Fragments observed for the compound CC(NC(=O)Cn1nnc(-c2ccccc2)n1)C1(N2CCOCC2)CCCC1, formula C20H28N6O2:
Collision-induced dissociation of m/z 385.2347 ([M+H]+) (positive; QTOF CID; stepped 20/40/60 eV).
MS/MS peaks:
30-100%:
95.0858 [C7H11+] / 104.0498 / 176.0824 / 182.1543 [C11H20NO+] / 270.1609 / 357.2296
5-30%:
88.0758 [C4H10NO+] / 131.0606
CCS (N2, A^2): 192.8
